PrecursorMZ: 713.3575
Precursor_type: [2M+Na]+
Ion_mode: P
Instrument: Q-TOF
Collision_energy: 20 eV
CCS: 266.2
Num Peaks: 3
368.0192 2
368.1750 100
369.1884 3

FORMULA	C19H24FN3O2
FRAGMENTS	368.1750 C19H24FN3NaO2+
